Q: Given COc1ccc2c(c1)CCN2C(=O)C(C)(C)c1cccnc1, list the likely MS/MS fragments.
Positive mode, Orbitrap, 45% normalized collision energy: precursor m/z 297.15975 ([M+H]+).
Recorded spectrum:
93.05695;33
106.06474;308
120.08038;456
121.08817;1000
122.09597;200
149.08318;33
